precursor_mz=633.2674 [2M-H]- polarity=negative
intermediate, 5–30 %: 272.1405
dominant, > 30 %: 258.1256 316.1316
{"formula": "C16H19N3O4", "precursor_ion": "C32H37N6O8-", "smiles": "c1ccc(OCC(=O)O)cc1NC(=O)c1c(C)nn(CC)c1C", "instrument": "Bruker timsTOF Pro 2", "collision_energy": "stepped 20/40/60 eV", "ccs": "237.6"}
